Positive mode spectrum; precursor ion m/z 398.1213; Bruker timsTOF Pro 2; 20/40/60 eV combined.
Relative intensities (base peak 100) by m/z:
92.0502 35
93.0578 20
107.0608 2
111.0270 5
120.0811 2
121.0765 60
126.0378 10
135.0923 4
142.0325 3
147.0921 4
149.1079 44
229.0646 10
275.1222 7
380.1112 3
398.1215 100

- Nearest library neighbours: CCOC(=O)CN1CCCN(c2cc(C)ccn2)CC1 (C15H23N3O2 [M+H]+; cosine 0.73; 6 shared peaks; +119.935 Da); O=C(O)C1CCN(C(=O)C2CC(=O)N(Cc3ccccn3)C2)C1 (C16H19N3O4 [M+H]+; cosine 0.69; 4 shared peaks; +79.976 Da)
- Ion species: [M+H]+
- Candidate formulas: C17H23N3O4S2 (+2.6 ppm), C15H20N5O6P (-2.8 ppm), C16H25ClFNO5S (+3.6 ppm), C14H16F5N5O3 (-8.3 ppm), C15H20F4N3O3P (-9.6 ppm); 157 CHNOPSFCl formulas within 10 ppm
- MolecularFormula: C17H23N3O4S2
- SMILES: CC(=O)NC(C)c1ccc(S(=O)(=O)N(CCCO)Cc2ccccn2)s1
- Assigned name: N-(1-{5-[(3-hydroxypropyl)[(pyridin-2-yl)methyl]sulfamoyl]thiophen-2-yl}ethyl)acetamide
